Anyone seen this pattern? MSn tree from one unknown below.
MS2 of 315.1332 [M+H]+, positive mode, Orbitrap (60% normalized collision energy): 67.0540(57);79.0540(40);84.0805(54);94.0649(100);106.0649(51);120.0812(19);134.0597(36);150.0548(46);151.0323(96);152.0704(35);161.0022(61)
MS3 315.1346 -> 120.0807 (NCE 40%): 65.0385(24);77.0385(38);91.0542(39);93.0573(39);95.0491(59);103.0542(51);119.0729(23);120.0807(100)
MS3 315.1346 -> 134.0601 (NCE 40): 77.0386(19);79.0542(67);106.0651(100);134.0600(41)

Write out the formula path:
C17H19N2O4+ -(C9H9NO4)-> C8H10N+
C17H19N2O4+ -(C9H11NO3)-> C8H8NO+
{"formula": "C17H18N2O4", "smiles": "O=C(Nc1ccc2c(c1)COC2)c1coc(C2CCOCC2)n1"}
